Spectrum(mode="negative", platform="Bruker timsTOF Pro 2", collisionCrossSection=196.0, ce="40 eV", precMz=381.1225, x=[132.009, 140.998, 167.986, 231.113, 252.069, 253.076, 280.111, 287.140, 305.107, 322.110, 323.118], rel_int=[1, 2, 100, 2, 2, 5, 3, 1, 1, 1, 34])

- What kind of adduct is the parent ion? [M-H]-
- State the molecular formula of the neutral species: C18H23ClN2O5
- Substructures: carboxylic acid; amide; benzene ring; piperidine; aryl chloride
- Resolved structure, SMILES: CCCC(=O)N1CCCCC1C(=O)Nc1ccc(OCC(=O)O)c(Cl)c1
